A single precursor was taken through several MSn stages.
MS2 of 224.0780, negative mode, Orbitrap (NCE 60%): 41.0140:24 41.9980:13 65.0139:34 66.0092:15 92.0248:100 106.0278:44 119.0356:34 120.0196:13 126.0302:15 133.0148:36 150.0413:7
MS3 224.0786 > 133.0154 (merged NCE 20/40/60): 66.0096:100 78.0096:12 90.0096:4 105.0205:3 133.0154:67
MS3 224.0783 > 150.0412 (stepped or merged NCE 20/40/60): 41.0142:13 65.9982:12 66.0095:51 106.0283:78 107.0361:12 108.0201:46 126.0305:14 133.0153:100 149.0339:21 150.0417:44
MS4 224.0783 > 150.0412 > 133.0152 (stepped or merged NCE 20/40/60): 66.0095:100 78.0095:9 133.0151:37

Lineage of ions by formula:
C8H10N5O3- -(C3H9NO2)-> C5HN4O-
C8H10N5O3- -(C3H6O2)-> C5H4N5O- -(H3N)-> C5HN4O-
Name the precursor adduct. [M-H]-. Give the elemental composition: C8H11N5O3. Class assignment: Organoheterocyclic compounds > Imidazopyrimidines > Purines and purine derivatives. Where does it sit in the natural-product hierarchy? Alkaloids / Pseudoalkaloids. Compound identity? acyclovir. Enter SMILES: n1cn(COCCO)c2[nH]c(N)nc(=O)c12. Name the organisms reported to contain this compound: Epicoccum nigrum.
